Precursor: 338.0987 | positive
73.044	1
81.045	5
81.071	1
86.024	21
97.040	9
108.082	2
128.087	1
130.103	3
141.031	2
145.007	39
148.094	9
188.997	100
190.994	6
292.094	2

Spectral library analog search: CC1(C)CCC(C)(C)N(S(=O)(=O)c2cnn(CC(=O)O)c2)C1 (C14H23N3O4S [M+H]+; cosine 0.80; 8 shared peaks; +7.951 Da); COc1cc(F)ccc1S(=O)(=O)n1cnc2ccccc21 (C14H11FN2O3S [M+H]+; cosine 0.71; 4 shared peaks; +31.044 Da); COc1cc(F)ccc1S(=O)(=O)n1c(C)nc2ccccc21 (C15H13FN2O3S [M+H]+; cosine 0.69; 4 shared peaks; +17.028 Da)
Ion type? [M+H]+
Formula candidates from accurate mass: C14H15N3O7 (+1.3 ppm), C12H17F2N3O4S (+1.9 ppm), C15H14ClF2N5 (+2.5 ppm), C23H12FNO (+3.4 ppm); 83 CHNOPSFCl formulas within 10 ppm
Which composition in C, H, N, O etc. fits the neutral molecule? C12H17F2N3O4S
Rings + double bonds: 5
Which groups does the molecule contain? carboxylic acid, sulfonamide, piperidine, pyrazole
Assigned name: 2-{4-[(4,4-difluoro-3,5-dimethylpiperidin-1-yl)sulfonyl]-1H-pyrazol-1-yl}acetic acid
Structure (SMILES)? c1(S(=O)(=O)N2CC(C)C(F)(F)C(C)C2)cnn(CC(=O)O)c1
MS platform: Bruker timsTOF Pro 2
Energy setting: 40 eV
CCS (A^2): 167.8
